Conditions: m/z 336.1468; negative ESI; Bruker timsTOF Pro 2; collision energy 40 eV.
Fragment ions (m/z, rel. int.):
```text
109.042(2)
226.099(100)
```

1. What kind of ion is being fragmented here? [M-H]-
2. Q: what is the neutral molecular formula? C18H19N5O2
3. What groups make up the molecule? amide; benzene ring; pyrazole
4. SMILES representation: n1c(C(=O)Nc2cc(-c3cc(C)c(C)cc3C)n[nH]2)ccc(=O)n1C
